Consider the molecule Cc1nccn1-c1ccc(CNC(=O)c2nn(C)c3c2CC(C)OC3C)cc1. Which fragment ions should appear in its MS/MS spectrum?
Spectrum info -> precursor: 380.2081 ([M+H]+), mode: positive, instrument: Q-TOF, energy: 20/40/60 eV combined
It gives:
380.2094 100 <C21H26N5O2+>
336.1829 43 <C19H22N5O+>
214.0983 32 <C12H12N3O+>
186.1030 7 <C11H12N3+>
172.1000 12 <C11H12N2+>
171.0925 4 <C11H11N2+>
149.0714 10 <C8H9N2O+>
130.0655 16 <C9H8N+>
123.0921 3 <C7H11N2+>
Collision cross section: 209.2
